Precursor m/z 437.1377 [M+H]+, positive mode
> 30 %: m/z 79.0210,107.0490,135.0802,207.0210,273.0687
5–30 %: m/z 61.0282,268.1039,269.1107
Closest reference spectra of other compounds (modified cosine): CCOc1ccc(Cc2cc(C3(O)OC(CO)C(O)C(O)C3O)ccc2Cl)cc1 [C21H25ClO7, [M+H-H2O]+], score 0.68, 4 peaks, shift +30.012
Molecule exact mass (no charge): 436.1289
Which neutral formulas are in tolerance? C15H23Cl2FN8O2 (-0.2 ppm), C18H18F2N6O5 (-0.6 ppm), C21H23ClF2N4S (+1.0 ppm), C22H25ClO7 (+3.5 ppm), C12H23ClF2N6O7 (+4.5 ppm); 128 CHNOPSFCl formulas within 5 ppm
Best-fit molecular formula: C22H25ClO7
Rings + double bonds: 10
Chemical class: Diphenylmethanes
What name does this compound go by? Ertugliflozin
Structure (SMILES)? Clc1ccc(C23OCC(CO)(O2)C(O)C(O)C3O)cc1Cc1ccc(OCC)cc1
Instrument: Orbitrap ID-X
Energy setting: 45% (normalized)
